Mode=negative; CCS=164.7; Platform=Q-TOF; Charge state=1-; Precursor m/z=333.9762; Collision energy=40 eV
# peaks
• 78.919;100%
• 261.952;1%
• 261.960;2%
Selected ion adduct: [M-H]-
Neutral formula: C11H14BrNO4S
Which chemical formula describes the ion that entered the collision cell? C11H13BrNO4S-
Structure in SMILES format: Cc1cccc(S(=O)(=O)N(C)CCC(=O)O)c1Br
Proper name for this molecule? 3-(N-methyl-2-bromo-3-methylbenzenesulfonamido)propanoic acid
